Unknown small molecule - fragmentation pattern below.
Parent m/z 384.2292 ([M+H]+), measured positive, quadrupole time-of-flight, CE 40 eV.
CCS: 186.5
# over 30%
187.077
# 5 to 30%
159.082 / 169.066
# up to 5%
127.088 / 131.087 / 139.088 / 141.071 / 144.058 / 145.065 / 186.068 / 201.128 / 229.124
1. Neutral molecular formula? C22H29N3O3
2. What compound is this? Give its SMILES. CC(C)c1ccc2c(c1)C1(CCO2)CC1C(=O)NCCc1nc(C(C)C)no1
